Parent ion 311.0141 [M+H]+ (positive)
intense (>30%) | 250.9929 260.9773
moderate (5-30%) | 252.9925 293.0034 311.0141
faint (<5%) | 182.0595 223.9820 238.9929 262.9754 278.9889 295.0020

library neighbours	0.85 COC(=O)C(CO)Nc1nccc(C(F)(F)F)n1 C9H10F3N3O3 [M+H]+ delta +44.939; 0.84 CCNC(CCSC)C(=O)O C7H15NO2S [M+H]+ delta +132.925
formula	C11H11BrN4O2
precursor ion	C11H12BrN4O2+
fragments	293.0034 C11H10BrN4O+, 260.9773 C10H6BrN4+, 250.9929 C9H8BrN4+, 182.0595 C10H6N4+
neutral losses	H2O (water) to 293.0034
smiles	c1(Br)ccc(-n2cncn2)c(NC(=O)COC)c1
name	N-[5-bromo-2-(1H-1,2,4-triazol-1-yl)phenyl]-2-methoxyacetamide
instrument	Bruker timsTOF Pro 2
collision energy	20 eV
ccs	162.7
